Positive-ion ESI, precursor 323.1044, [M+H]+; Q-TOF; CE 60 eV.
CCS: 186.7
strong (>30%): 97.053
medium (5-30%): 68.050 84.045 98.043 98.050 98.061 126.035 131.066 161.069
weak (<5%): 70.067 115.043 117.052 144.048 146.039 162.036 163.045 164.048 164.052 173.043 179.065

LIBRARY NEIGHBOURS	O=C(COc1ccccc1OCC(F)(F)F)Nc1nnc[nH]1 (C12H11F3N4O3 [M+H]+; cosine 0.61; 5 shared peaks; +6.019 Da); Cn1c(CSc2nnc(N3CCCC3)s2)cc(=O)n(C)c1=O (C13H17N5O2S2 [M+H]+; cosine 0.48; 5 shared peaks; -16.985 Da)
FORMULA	C15H15FN2O5
SMILES	Cc1nc(C)c(C(=O)Nc2ccc(OC(C)C(=O)O)c(F)c2)o1
